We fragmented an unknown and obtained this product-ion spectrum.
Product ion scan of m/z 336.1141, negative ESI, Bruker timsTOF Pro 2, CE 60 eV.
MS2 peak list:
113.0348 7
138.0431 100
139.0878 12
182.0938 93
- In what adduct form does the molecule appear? [M-H]-
- Monoisotopic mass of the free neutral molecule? 337.1209
- Formula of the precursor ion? C14H18N5O3S-
- MS2 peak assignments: 182.0938 C8H12N3O2-, 139.0878 C7H11N2O-, 113.0348 C4H5N2O2-
- Assign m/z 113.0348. C4H5N2O2-
- Which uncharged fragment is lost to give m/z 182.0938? C6H6N2OS
- Predicted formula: C14H19N5O3S
- Total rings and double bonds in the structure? 8
- Does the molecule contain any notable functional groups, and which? imide, urea, piperidine, thiazole
- SMILES: C1(=O)N(C)C(=O)NC12CCN(C(=O)Nc1nc(C)c(C)s1)CC2
